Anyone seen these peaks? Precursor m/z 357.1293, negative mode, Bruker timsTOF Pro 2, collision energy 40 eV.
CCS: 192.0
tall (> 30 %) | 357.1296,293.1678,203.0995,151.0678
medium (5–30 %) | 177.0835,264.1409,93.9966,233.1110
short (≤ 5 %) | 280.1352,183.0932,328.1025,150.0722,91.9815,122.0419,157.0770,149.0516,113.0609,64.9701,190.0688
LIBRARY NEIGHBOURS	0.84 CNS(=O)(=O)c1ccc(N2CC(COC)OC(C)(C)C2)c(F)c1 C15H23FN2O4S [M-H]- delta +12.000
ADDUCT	[M-H]-
FORMULA	C16H23FN2O4S
PRECURSOR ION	C16H22FN2O4S-
SMILES	CNS(=O)(=O)c1ccc(N2CC(C)OC3(CCOCC3)C2)c(F)c1
